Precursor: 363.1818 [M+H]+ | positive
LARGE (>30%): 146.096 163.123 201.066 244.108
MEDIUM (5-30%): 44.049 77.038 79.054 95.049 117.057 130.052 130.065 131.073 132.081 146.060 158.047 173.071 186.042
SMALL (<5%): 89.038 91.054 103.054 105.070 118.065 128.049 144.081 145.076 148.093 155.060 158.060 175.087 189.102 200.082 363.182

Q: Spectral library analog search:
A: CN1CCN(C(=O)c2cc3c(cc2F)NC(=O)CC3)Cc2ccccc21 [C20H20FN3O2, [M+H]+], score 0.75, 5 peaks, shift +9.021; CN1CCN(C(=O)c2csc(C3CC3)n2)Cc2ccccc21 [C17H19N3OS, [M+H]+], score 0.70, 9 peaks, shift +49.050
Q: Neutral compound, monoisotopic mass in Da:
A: 362.1743
Q: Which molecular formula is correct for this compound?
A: C21H22N4O2
Q: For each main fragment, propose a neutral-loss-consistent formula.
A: 244.108 C13H14N3O2+, 201.066 C11H9N2O2+, 146.096 C10H12N+
Q: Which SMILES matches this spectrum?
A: N1(CCNC(=O)Nc2ccc3ccc(=O)n(C)c3c2)CCc2ccccc21
Q: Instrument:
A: Orbitrap ID-X, MSn scans merged into one pseudo-MS2
Q: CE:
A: NCE 20/30/40/60 merged
